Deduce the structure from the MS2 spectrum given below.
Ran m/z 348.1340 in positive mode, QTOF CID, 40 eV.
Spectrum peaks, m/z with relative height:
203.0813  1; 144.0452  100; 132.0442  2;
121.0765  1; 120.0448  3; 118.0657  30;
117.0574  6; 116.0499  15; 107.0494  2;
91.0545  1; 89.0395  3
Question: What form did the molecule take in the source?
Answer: [M+H]+
Question: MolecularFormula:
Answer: C20H17N3O3
Question: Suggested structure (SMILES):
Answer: c1c(C(=O)Nc2ccc(CN3C(=O)CCC3=O)cc2)cc2ccccn12
